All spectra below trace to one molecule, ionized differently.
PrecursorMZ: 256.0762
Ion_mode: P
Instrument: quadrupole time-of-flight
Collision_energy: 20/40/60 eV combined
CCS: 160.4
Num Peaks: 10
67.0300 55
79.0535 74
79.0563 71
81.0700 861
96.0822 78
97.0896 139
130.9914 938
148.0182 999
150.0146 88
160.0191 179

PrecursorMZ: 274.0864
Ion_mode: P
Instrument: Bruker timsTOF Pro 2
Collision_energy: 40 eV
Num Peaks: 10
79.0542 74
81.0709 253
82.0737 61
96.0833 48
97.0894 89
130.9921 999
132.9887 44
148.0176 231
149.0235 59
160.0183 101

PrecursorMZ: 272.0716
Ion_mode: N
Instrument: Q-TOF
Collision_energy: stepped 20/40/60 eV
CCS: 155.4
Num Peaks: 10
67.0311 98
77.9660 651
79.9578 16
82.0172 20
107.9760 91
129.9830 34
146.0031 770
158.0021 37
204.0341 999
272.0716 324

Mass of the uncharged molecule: 273.0795 from 256.0762 as [M+H-H2O]+; 273.0791 from 274.0864 as [M+H]+; 273.0789 from 272.0716 as [M-H]-.
formula: C10H15N3O4S
fragments: from the [M+H-H2O]+ precursor, 160.0191 C4H6N3O2S+, 148.0182 C3H6N3O2S+, 130.9914 C3H3N2O2S+, 97.0896 C6H11N+, 81.0700 C6H9+
smiles: O=C(O)C1(CNS(=O)(=O)c2c[nH]cn2)CCCC1
